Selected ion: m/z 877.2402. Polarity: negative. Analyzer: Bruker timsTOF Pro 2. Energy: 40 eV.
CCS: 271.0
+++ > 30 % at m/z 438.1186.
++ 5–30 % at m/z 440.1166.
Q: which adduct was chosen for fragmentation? [2M-H]-. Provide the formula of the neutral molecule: C19H25N3O5S2. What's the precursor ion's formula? C38H49N6O10S4-. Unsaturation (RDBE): 9.
